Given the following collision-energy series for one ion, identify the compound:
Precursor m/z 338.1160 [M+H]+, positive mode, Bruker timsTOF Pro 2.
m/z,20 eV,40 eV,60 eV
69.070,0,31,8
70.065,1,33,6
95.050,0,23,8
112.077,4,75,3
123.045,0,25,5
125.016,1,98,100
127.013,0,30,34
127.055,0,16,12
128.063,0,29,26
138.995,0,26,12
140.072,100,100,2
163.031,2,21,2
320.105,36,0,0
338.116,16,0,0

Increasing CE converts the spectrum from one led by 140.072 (C7H10NO2+) to one led by 125.016 (C7H6Cl+).
Determine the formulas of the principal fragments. 320.105 C17H19ClNO3+; 163.031 C10H8Cl+; 140.072 C7H10NO2+; 128.063 C10H8+; 127.055 C10H7+; 125.016 C7H6Cl+; 123.045 C7H7O2+; 112.077 C6H10NO+. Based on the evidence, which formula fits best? C17H20ClNO4. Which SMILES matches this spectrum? O=C(O)CC1(CC(=O)N2CCC(O)C2c2ccc(Cl)cc2)CC1.
